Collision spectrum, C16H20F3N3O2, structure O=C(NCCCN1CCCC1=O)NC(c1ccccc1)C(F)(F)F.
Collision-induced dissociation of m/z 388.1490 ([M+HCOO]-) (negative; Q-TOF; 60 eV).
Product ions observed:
strong (>30%): 102.035 [C7H4N-]
medium (5-30%): 68.996 [CF3-] 77.041 84.046 [C4H6NO-] 117.047 134.042 134.047 176.040
weak (<5%): 68.998 176.036
CCS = 186.6
